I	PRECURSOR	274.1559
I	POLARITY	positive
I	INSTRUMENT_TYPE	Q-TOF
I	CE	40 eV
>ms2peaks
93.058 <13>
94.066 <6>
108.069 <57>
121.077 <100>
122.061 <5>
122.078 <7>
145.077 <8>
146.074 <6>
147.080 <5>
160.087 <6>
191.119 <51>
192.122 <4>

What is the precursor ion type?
[M+H]+
State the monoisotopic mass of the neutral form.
273.1477
Product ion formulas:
191.119 C11H15N2O+, 121.077 C7H9N2+, 108.069 C6H8N2+
Identify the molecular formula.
C15H19N3O2
DBE:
8
Substructure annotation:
amide; aniline nitrogen; benzene ring
Candidate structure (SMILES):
c1(NCc2cc(C)on2)cccc(NC(=O)C(C)C)c1
Putative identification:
2-methyl-N-(3-{[(5-methyl-1,2-oxazol-3-yl)methyl]amino}phenyl)propanamide
